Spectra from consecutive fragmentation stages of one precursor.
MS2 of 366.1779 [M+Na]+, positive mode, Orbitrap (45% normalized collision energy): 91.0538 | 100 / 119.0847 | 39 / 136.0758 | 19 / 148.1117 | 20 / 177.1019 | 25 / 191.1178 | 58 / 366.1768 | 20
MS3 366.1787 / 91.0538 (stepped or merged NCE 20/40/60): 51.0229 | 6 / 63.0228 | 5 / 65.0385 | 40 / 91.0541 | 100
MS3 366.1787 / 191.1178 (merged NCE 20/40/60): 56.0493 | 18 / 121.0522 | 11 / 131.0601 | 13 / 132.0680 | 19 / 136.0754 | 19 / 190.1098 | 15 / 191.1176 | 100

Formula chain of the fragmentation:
C19H25N3NaO3+, minus C12H18N3NaO3 gives C7H7+
C19H25N3NaO3+, minus C8H10NNaO2 gives C11H15N2O+
- Predicted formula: C19H25N3O3
- Please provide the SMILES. COc1ccccc1N1CCN(C(=O)c2nc(C(C)C)oc2C)CC1
- Structure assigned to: 1-(2-METHOXYPHENYL)-4-[5-METHYL-2-(PROPAN-2-YL)-1,3-OXAZOLE-4-CARBONYL]PIPERAZINE
